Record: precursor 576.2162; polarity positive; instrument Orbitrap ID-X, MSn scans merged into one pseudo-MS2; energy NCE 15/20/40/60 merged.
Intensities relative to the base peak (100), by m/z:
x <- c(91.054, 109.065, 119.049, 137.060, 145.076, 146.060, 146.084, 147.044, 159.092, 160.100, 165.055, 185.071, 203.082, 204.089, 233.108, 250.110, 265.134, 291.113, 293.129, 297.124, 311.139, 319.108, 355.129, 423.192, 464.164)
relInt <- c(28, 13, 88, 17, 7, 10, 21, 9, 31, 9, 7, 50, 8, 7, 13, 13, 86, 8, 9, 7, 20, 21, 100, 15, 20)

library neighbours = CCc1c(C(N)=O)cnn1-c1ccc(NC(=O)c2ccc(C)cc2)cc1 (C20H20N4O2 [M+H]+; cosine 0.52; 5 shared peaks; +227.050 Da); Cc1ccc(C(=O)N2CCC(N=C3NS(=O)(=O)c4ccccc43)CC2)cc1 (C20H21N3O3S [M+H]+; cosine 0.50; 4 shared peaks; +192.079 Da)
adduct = [M+H]+
formula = C31H33N3O6S
fragments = 464.164 C25H26N3O4S+; 319.108 C19H15N2O3+; 265.134 C17H17N2O+; 185.071 C11H9N2O+; 159.092 C10H11N2+; 146.084 C9H10N2+; 119.049 C8H7O+; 91.054 C7H7+
rdbe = 17
class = Benzenoids > Benzene and substituted derivatives > Benzenesulfonamides
smiles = COc1cc(C(=O)NS(=O)(=O)c2ccccc2C)ccc1Cc1cn(C)c2ccc(NC(=O)OC3CCCC3)cc12
name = zafirlukast
